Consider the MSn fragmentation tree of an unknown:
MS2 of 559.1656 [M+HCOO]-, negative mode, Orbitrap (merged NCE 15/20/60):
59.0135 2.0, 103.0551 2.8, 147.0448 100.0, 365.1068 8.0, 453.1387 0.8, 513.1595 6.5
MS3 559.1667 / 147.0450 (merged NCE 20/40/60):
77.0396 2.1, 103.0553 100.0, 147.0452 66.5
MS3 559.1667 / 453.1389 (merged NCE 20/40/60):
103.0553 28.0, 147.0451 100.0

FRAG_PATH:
C24H31O15-, minus C15H24O13 gives C9H7O2-
C24H31O15-, minus C3H6O4 gives C21H25O11-
{"formula": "C23H30O13", "class": "Cinnamic acid esters", "smiles": "CC(=O)OCC1OC(OC2(CO)OC(CO)C(OC(=O)C=Cc3ccccc3)C2O)C(O)C(O)C1O"}
